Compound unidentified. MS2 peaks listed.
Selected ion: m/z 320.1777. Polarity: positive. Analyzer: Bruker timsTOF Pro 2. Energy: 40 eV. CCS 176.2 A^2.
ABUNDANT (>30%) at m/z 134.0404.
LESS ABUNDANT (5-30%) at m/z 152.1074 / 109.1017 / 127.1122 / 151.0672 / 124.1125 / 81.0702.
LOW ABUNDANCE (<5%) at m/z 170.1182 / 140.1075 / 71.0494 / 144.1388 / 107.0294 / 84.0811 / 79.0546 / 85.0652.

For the [M+H]+ case the neutral comes to 320.1777 - 1.0073 = 319.1704 Da.
How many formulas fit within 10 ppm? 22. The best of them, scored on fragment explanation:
C18H26NO2P +1.0 ppm, 46%
C17H22FN3O2 +2.6 ppm, 100%
C12H25N5O3S +8.2 ppm, 93%
C15H30NO2PS -9.6 ppm, 98%
Tie-break: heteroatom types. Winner C17H22FN3O2 (+2.6 ppm, RDBE 8); runner-up C15H30NO2PS needs more element kinds.
Product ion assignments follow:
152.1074 C9H14NO+, loss of C8H9FN2O
151.0672 C8H8FN2+, loss of C9H15NO2
134.0404 C8H5FN+, loss of C9H18N2O2
127.1122 C8H15O+, loss of C9H8FN3O
109.1017 C8H13+, loss of C9H10FN3O2
Substructure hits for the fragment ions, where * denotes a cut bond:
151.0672 *NCc1cc(C#N)ccc1F
134.0404 *Cc1cc(C#N)ccc1F
127.1122 *CCCC1CCCCO1
Top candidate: 3-[(5-cyano-2-fluorophenyl)methyl]-1-[3-(oxan-2-yl)propyl]urea, C17H22FN3O2, SMILES N#Cc1ccc(F)c(CNC(=O)NCCCC2CCCCO2)c1
